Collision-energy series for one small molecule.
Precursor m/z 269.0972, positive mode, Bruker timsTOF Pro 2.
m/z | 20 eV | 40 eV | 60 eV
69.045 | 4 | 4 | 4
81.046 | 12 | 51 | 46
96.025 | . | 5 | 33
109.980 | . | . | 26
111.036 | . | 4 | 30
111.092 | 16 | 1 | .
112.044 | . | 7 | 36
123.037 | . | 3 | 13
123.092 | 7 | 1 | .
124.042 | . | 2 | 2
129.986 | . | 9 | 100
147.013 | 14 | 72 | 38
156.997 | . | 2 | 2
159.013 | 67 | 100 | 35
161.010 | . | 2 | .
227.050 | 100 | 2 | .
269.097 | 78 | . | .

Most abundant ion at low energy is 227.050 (C9H9ClFN4+); at high energy it is 129.986 (C5H2ClFN+).
{"adduct": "[M+H]+", "fragments": "227.050 C9H9ClFN4+, 159.013 C6H5ClFN2+, 147.013 C5H5ClFN2+, 129.986 C5H2ClFN+, 112.044 C5H5FN2+, 111.092 C6H11N2+, 109.980 C5HClN+, 96.025 C5H3FN+", "formula": "C12H14ClFN4", "smiles": "CC(C)n1cc(CNc2ncc(F)cc2Cl)cn1"}
